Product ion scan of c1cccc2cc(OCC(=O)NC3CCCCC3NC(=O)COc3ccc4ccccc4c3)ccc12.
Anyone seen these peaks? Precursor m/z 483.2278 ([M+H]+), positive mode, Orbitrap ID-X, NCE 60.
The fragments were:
productMz: [56.049, 79.054, 81.070, 96.081, 97.088, 98.096, 110.096, 129.070, 138.115, 139.099, 144.057, 145.065, 155.060, 157.065, 185.060, 202.086, 281.166]
I: [49, 106, 754, 35, 32, 428, 488, 384, 192, 118, 30, 385, 71, 1000, 158, 37, 28]
